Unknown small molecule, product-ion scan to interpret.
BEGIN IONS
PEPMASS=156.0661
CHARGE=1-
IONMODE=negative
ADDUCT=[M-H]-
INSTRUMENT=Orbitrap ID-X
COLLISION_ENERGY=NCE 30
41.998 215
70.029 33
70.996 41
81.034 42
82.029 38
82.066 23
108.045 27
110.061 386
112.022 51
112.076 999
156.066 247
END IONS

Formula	C7H11NO3
Smiles	O=C(O)CC1CCC(=O)NC1
